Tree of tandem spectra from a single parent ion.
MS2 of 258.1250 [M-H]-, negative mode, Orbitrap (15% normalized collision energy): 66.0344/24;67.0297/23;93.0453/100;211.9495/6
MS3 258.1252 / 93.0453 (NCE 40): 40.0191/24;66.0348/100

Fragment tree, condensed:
C14H16N3O2-, minus C9H11NO2 gives C5H5N2-
1. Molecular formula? C14H17N3O2
2. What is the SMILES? CN(CCn1cccn1)C(C(=O)O)c1ccccc1
